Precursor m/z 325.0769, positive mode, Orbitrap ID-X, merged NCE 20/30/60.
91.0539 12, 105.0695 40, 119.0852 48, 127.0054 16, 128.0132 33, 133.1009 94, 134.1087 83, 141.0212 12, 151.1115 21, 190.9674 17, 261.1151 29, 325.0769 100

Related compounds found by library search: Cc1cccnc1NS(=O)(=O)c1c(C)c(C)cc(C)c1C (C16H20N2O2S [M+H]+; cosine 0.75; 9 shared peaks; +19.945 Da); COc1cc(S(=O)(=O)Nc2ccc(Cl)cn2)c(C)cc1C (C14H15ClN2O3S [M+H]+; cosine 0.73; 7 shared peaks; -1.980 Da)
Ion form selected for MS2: [M+H]+
Monoisotopic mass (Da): 324.0699
Which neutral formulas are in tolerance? C15H17ClN2O2S (-0.9 ppm), C10H18Cl2N6S (+1.7 ppm), C10H14F2N4O4S (-2.3 ppm), C16H18ClO3P (+4.4 ppm), C12H18ClFN2O3S (-4.5 ppm); 47 CHNOPSFCl formulas within 5 ppm
What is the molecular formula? C15H17ClN2O2S
Peak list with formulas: 190.9674 C5H4ClN2O2S+; 134.1087 C10H14+; 133.1009 C10H13+; 127.0054 C5H4ClN2+; 119.0852 C9H11+
Candidate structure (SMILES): Cc1cc(C)c(C)c(S(=O)(=O)Nc2ccc(Cl)cn2)c1C
